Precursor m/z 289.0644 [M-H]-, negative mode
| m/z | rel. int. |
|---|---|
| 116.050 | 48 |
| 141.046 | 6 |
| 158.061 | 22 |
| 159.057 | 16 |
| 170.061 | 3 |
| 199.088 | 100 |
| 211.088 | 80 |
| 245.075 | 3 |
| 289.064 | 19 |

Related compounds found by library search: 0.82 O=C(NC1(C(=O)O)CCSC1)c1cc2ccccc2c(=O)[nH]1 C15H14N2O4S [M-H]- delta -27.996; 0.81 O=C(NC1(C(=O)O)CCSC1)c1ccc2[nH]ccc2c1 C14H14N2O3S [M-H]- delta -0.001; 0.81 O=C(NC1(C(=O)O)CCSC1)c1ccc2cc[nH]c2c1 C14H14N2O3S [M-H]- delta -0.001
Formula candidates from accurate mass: C14H14N2O3S (-2.9 ppm), C6H13ClF2N6O3 (+3.8 ppm), C7H20ClN4O2PS (-5.6 ppm), C11H15FN2O4S (-6.8 ppm), C10H20Cl2O5 (+10.0 ppm); 55 CHNOPSFCl formulas within 10 ppm
Give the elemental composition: C14H14N2O3S
What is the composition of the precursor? C14H13N2O3S-
Functional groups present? carboxylic acid; amide; thioether; benzene ring; indole
Top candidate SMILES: O=C(NC1(C(=O)O)CCSC1)c1cccc2cc[nH]c12
Instrument: Bruker timsTOF Pro 2
Collision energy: stepped 20/40/60 eV
CCS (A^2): 174.1
